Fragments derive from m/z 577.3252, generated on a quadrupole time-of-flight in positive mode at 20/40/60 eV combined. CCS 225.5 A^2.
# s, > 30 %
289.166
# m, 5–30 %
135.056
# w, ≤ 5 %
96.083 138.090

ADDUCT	[2M+H]+
FORMULA	C15H20N4O2
PRECURSOR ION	C30H41N8O4+
FRAGMENTS	289.166 C15H21N4O2+, 135.056 C7H7N2O+
SMILES	Cc1ncc(C(=O)NC(C)Cc2c(C)noc2C)c(C)n1
